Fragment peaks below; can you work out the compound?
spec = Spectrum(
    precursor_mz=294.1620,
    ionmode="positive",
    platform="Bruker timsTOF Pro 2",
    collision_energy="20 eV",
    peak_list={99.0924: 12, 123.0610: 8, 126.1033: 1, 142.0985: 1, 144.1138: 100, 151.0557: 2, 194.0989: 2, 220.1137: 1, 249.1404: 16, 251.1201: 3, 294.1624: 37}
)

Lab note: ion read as [M+H]+, so M = 294.1620 - 1.0073 = 293.1547 Da.
At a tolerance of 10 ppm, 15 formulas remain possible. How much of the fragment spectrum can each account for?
C12H21F2N3O3 -1.3 ppm, 77%
C15H20FN3O2 +2.6 ppm, 99%
C18H19N3O +6.5 ppm, 77%
C8H17F2N9O +7.9 ppm, 85%
C10H23N5O3S +8.7 ppm, 78%
Note: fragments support C15H20FN3O2 best. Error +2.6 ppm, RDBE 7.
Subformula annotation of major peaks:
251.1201 C13H16FN2O2+, loss of C2H5N
249.1404 C14H18FN2O+, loss of formamide (or NH3 + CO) (CH3NO)
144.1138 C6H14N3O+, loss of C9H7FO
123.0610 C8H8F+, loss of C7H13N3O2
99.0924 C5H11N2+, loss of C10H10FNO2
Which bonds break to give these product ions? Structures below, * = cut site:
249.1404 *CN1CCN(C(=O)CCc2ccccc2F)CC1
144.1138 *N1CCN(CC(N)=O)CC1
123.0610 *CCc1ccccc1F
99.0924 *CN1CCN(*)CC1
The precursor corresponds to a C15H20FN3O2 species with structure NC(=O)CN1CCN(C(=O)CCc2ccccc2F)CC1.
